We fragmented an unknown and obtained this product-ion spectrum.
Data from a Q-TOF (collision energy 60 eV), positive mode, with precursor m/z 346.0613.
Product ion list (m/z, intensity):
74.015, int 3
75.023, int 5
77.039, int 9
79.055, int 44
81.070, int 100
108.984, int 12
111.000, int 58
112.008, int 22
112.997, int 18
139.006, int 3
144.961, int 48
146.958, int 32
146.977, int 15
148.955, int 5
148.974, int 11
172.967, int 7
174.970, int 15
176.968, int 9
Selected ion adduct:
[M+H]+
Formula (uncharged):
C15H17Cl2NO4
Tentative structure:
C1CC(C(=O)O)CCC1NC(=O)COc1cc(Cl)ccc1Cl
Putative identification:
4-[2-(2,5-dichlorophenoxy)acetamido]cyclohexane-1-carboxylic acid
